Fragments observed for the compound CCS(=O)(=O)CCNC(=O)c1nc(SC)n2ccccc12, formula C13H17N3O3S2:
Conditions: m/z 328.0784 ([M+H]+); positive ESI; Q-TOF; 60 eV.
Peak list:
mz Int. annotation
78.034 15
90.034 32
92.050 9
93.058 5
102.034 6 C7H4N+
104.037 21
105.045 19
117.045 52 C7H5N2+
119.061 28 C7H7N2+
129.045 21 C8H5N2+
131.060 10
136.022 14
148.010 55 C7H4N2S+
163.033 100 C8H7N2S+
165.028 6
191.028 23 C9H7N2OS+
CCS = 171.3
